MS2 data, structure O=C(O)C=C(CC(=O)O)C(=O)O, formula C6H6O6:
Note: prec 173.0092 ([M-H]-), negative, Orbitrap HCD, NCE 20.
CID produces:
data = [(85.0291,100,"C4H5O2-"),(129.0189,13,"C5H5O4-")]
